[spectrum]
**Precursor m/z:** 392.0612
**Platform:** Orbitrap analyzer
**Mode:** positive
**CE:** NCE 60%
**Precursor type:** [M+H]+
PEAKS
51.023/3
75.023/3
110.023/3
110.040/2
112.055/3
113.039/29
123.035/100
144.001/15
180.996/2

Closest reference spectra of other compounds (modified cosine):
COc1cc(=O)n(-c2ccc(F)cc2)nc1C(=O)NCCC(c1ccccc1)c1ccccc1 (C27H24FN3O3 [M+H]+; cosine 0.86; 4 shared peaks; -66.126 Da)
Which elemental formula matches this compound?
C18H12ClF2N3O3
Assign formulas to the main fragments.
112.055 C6H7FN+
Structural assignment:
COc1cc(=O)n(-c2ccc(F)cc2)nc1C(=O)Nc1ccc(F)c(Cl)c1
